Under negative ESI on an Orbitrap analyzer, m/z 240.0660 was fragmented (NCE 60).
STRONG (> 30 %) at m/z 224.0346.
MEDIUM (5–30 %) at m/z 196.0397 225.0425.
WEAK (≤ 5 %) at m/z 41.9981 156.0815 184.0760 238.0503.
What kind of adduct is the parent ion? [M-H]-. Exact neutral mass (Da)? 241.0739. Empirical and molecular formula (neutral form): C14H11NO3. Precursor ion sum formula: C14H10NO3-. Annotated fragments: 225.0425 C13H7NO3-, 224.0346 C13H6NO3-, 196.0397 C12H6NO2-. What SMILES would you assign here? c1ccc2c(c1)C1=C(C(=O)C2=O)C(C)(C)C(=O)N1.
